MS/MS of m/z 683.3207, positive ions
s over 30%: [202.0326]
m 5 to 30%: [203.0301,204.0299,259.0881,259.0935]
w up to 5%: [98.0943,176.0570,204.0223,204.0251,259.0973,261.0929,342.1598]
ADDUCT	[2M+H]+
FORMULA	C19H23N3OS
PRECURSOR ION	C38H47N6O2S2+
FRAGMENTS	202.0326 C11H8NOS+
SMILES	Cc1nc(-c2ccc(C(=O)N(C3CCNCC3)C3CC3)cc2)cs1
INSTRUMENT	Bruker timsTOF Pro 2
COLLISION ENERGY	60 eV
